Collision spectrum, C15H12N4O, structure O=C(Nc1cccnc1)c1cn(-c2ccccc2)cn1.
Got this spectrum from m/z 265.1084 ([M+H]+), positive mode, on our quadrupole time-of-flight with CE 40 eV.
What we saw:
major [over 30%]: 121.040; 145.077; 171.056 | moderate [5 to 30%]: 91.055; 104.050; 116.050; 118.066; 143.061
